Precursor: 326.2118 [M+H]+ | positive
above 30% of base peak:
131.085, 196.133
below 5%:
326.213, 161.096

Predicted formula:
C21H27NO2
Key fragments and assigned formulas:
196.133 C11H18NO2+, 131.085 C10H11+
Which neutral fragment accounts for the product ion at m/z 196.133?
C10H10
Compound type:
Benzenoids > Tetralins
Translate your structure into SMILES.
OC(CNC1CCCc2ccccc21)COc1ccccc1CC
Instrument:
Orbitrap ID-X
CE:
NCE 15%
